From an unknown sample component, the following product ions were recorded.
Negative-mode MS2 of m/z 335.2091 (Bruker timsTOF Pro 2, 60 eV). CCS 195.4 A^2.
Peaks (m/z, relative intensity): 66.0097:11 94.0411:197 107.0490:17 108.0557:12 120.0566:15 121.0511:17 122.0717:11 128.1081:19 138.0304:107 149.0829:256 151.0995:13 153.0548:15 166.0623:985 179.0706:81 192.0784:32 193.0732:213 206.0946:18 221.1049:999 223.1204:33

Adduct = [M-H]-
Formula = C17H28N4O3
Smiles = CCOC(=O)c1nc(C2CCN(C(=O)C(C)C(C)(C)C)CC2)n[nH]1
